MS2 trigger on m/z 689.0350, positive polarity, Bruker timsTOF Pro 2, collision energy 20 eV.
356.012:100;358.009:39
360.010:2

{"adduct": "[2M+Na]+", "neutral_mass": "333.0226", "formula": "C16H12ClNO3S"}
